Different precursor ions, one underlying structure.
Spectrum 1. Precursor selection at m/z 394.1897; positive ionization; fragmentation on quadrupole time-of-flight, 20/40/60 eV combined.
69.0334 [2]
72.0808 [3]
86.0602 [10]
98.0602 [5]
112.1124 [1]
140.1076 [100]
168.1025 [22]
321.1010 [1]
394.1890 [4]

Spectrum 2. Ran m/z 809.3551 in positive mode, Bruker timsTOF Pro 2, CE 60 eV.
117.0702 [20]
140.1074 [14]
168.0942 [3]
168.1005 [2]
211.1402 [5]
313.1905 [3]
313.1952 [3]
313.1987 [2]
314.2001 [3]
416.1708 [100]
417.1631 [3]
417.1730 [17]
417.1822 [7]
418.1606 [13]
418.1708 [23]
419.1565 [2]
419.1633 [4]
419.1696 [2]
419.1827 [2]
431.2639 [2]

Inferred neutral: 393.1824 from 394.1897 as [M+H]+; 393.1829 from 809.3551 as [2M+Na]+
Formula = C20H28ClN3O3
Fragments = from the [M+H]+ precursor, 168.1025 C9H14NO2+; 140.1076 C8H14NO+; 98.0602 C5H8NO+; 86.0602 C4H8NO+
Smiles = CCN(CC)C(=O)c1ccc(NC(=O)C(C(C)C)N2CCCC2=O)cc1Cl
